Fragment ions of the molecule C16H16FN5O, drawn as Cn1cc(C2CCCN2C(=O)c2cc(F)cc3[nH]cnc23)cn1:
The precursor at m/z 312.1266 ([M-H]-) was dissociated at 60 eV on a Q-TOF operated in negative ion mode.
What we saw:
113.0152:2 | 115.0302:16 <C7H3N2-> | 133.0206:39 <C7H2FN2-> | 134.0287:89 <C7H3FN2-> | 135.0365:100 <C7H4FN2-> | 136.0442:3 <C7H5FN2-> | 148.0420:3 | 190.0418:3 <C9H5FN3O->
